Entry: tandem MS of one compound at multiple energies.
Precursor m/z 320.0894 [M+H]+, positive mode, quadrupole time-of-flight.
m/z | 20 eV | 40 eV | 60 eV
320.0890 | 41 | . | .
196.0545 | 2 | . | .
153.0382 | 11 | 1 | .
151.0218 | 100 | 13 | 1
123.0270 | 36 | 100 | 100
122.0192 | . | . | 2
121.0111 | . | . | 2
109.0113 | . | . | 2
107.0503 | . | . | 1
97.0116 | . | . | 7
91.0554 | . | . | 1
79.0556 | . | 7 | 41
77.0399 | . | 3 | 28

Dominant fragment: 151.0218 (C8H7OS+) at low energy, 123.0270 (C7H7S+) at high energy.
Q: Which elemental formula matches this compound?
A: C15H17N3OS2
Q: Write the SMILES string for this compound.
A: O=C(c1sccc1C1CC1)N1CCN(c2nccs2)CC1
